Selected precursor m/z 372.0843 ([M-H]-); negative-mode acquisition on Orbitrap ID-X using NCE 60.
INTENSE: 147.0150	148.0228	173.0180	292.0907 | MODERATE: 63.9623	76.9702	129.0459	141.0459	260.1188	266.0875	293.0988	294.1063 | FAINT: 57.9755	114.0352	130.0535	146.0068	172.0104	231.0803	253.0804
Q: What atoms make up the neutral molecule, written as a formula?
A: C18H19N3O2S2
Q: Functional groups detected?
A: aniline nitrogen, sulfonamide, benzene ring, pyridine, thiazole
Q: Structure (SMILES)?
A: CCCc1cc(-c2nc(-c3ccc(NS(C)(=O)=O)cc3)cs2)ccn1
